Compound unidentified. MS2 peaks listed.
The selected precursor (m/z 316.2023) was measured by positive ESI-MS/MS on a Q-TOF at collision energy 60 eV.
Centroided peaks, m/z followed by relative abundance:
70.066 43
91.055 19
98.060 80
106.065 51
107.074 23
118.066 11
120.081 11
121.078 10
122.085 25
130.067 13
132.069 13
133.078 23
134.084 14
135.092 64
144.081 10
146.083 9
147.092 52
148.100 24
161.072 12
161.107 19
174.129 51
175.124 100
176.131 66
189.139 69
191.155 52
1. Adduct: [M+H]+
2. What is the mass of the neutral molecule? 315.1947
3. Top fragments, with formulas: 189.139 C12H17N2+, 176.131 C11H16N2+, 175.124 C11H15N2+, 135.092 C8H11N2+, 98.060 C5H8NO+
4. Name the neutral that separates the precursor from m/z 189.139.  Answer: C6H9NO2
5. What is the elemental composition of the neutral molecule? C18H25N3O2
6. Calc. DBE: 8
7. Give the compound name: (2R)-N-[2-methyl-5-(piperidin-1-yl)phenyl]-6-oxopiperidine-2-carboxamide
8. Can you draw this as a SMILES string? Cc1ccc(N2CCCCC2)cc1NC(=O)C1CCCC(=O)N1
